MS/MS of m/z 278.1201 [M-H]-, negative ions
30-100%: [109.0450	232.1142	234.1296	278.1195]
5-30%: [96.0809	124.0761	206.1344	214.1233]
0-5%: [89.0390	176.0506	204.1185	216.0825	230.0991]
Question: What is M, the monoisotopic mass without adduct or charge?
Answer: 279.1271
Question: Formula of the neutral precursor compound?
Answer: C15H18FNO3
Question: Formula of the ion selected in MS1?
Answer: C15H17FNO3-
Question: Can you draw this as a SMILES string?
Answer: N1(C(=O)c2cc(C)cc(F)c2)CCCC(C)C1C(=O)O
Question: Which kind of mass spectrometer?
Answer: Bruker timsTOF Pro 2
Question: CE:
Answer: 20 eV
Question: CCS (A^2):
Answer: 165.3
